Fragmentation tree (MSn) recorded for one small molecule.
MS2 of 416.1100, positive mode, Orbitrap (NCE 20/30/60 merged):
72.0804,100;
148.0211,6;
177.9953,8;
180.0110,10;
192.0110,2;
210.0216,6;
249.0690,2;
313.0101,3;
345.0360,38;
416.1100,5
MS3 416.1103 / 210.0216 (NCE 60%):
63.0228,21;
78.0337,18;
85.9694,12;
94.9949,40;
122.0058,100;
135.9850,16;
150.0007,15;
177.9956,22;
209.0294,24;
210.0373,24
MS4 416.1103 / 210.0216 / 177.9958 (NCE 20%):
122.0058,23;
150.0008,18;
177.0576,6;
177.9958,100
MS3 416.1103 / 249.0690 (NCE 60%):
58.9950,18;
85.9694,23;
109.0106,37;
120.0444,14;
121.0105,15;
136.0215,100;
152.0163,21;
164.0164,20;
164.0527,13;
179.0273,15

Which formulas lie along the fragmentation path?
C20H22N3O3S2+, minus C11H14N2S gives C9H8NO3S+, minus CH4O gives C8H4NO2S+
C20H22N3O3S2+, minus C8H9NOS gives C12H13N2O2S+
1. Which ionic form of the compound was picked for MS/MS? [M+H]+
2. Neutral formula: C20H21N3O3S2
3. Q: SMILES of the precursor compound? COC(=O)c1c(NC(=O)c2nc3ccccc3s2)sc2c1CCN(C(C)C)C2
